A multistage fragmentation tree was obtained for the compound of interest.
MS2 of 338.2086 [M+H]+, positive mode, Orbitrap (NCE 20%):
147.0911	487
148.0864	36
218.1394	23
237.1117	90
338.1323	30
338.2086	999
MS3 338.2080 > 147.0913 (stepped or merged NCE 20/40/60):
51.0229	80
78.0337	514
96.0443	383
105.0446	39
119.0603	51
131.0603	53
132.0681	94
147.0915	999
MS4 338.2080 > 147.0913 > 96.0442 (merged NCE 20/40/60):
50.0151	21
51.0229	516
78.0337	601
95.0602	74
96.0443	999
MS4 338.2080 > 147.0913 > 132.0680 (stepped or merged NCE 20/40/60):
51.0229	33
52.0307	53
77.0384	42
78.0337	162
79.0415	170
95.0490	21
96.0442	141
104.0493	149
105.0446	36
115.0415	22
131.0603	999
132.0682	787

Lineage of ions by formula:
C18H24N7+ -(C9H13N5)-> C9H11N2+ -(CH3)-> C8H8N2+
Chemical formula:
C18H23N7
Connectivity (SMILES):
C(CC)c1c(C)nc2ncnn2c1N1CCN(c2ccccn2)CC1
What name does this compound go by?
1-{5-METHYL-6-PROPYL-[1,2,4]TRIAZOLO[1,5-A]PYRIMIDIN-7-YL}-4-(PYRIDIN-2-YL)PIPERAZINE
